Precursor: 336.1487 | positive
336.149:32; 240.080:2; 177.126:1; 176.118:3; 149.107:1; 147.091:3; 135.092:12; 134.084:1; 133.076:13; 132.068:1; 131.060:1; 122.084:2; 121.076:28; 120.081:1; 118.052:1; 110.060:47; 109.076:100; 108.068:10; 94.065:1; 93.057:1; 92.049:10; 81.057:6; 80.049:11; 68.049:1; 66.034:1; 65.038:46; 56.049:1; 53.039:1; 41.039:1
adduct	[M+H]+
formula	C15H21N5O2S
precursor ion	C15H22N5O2S+
rdbe	8
groups	sulfonamide; pyridine; piperazine; pyrazole
smiles	Cc1ccnc(N2CCN(S(=O)(=O)c3c(C)cnn3C)CC2)c1
instrument	Orbitrap ID-X, MSn scans merged into one pseudo-MS2
collision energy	NCE 20/40/45/60 merged
